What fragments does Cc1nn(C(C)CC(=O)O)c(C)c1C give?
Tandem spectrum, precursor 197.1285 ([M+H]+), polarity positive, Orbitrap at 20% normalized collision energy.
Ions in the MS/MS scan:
69.033 ... 7 = C4H5O+, 107.000 ... 2, 111.091 ... 67 = C6H11N2+, 137.107 ... 10 = C8H13N2+, 151.123 ... 29 = C9H15N2+, 179.118 ... 39 = C10H15N2O+, 197.128 ... 100 = C10H17N2O2+
